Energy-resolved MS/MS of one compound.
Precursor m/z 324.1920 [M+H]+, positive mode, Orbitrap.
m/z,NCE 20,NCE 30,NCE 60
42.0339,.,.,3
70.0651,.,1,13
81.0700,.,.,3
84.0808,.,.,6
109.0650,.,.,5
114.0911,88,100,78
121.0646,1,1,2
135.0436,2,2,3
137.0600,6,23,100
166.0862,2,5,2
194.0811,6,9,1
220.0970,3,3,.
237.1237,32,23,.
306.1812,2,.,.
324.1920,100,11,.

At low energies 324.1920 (C16H26N3O4+) dominates the spectrum; 137.0600 (C8H9O2+) does so at high energies.
Formula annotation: C16H25N3O4
Structure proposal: c1(OCC(N)=O)c(CNCCN2CCOCC2)cccc1OC
